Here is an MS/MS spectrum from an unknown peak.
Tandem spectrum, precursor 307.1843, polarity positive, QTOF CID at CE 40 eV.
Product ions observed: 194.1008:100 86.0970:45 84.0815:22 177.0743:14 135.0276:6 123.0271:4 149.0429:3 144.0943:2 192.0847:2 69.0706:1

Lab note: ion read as [M+H]+, so M = 307.1843 - 1.0073 = 306.1770 Da.
Accurate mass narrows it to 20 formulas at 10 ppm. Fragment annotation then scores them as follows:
C17H26N2OS +1.4 ppm, 99%
C9H22N8O4 +2.0 ppm, 93%
C10H23FN8S +6.5 ppm, 94%
The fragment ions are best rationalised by C17H26N2OS (delta +1.4 ppm, RDBE 6).
Diagnostic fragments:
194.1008 C11H16NS+, loss of C6H11NO
177.0743 C11H13S+, loss of C6H14N2O
135.0276 C8H7S+, loss of C9H20N2O
86.0970 C5H12N+, loss of C12H15NOS
84.0815 C5H10N+, loss of C12H17NOS
Substructure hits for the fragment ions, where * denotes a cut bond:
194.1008 *N1CCC(CSc2ccccc2)C1
177.0743 *CCC(C*)CSc1ccccc1
135.0276 *C(*)CSc1ccccc1
86.0970 *C(N)C(C)(C)C
The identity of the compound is CC(C)(C)C(N)C(=O)N1CCC(CSc2ccccc2)C1, formula C17H26N2OS.
